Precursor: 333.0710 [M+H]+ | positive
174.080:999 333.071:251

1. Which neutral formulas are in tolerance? C16H13FN2O3S (+1.9 ppm), C21H10F2O2 (-3.5 ppm), C14H10F2N6S (-5.6 ppm), C10H13ClF4N4O2 (-7.8 ppm); 101 CHNOPSFCl formulas within 10 ppm
2. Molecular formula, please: C16H13FN2O3S
3. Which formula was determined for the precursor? C16H14FN2O3S+
4. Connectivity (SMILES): COc1ccc(NS(=O)(=O)c2ccc(F)cc2)c2ncccc12
5. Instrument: Bruker timsTOF Pro 2
6. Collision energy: 20 eV
7. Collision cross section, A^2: 168.5
